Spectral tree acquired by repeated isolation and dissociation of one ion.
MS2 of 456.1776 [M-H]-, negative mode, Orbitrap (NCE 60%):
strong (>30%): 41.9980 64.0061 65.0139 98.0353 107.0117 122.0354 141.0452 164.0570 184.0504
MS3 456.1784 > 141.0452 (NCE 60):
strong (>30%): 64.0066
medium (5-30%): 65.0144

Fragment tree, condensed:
C24H22N7O3- -(C15H17N5O3)-> C9H5N2-
{"formula": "C24H23N7O3", "smiles": "C(c1ccccc1CNC(=O)Cn1cnc2c(nnn2-c2ccccc2)c1=O)N1CCCC1=O"}
